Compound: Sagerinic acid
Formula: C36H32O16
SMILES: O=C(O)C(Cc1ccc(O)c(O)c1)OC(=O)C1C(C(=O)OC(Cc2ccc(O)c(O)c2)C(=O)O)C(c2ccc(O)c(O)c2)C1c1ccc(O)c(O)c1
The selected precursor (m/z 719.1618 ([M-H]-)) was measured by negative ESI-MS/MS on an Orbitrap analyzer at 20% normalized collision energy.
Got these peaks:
m/z интенсивность отнесение
161.0243 39 C9H5O3-
179.0348 5 C9H7O4-
197.0449 9 C9H9O5-
341.0636 6
359.0746 100
